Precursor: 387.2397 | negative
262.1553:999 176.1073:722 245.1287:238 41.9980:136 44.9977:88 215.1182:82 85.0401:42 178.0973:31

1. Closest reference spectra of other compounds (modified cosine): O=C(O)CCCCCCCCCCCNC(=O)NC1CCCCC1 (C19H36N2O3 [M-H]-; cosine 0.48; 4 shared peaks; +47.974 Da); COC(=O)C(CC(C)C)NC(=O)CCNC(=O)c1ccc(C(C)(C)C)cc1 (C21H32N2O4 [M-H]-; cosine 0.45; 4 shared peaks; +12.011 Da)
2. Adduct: [M-H]-
3. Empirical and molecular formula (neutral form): C21H32N4O3
4. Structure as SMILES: C1CCCCC1NC(=O)NCCNC(=O)c1ccc(NC(=O)C(C)(C)C)cc1
5. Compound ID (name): N-(2-(3-cyclohexylureido)ethyl)-4-pivalamidobenzamide
6. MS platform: Orbitrap ID-X
7. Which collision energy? NCE 60
